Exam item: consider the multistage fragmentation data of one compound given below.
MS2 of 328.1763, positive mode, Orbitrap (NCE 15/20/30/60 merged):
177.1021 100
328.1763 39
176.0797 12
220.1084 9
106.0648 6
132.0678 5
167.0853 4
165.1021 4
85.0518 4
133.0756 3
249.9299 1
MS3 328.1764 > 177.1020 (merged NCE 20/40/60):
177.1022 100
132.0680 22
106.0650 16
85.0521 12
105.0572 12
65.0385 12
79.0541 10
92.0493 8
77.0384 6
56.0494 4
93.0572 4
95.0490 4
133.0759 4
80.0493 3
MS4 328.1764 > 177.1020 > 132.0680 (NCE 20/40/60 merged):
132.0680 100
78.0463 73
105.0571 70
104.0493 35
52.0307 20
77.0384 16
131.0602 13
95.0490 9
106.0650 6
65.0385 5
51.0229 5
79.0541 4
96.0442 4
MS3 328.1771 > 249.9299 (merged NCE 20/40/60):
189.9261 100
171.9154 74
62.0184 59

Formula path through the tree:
C17H22N5O2+ -(C7H9N3O)-> C10H13N2O+ -(C2H5O)-> C8H8N2+
ADDUCT	[M+H]+
FORMULA	C17H21N5O2
SMILES	Cc1ncnc(C(=O)NCc2ccc(N3CCOCC3)nc2)c1C
